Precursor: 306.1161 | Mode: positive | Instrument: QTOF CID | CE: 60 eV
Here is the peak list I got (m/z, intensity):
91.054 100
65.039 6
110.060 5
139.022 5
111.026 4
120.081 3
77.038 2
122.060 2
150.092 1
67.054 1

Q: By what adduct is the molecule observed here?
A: [M+H]+
Q: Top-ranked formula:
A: C16H19NO3S
Q: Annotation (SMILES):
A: Cc1cccc(S(=O)(=O)CCCOc2ccc(C)nc2)c1
Q: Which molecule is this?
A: 2-methyl-5-[3-(3-methylbenzenesulfonyl)propoxy]pyridine
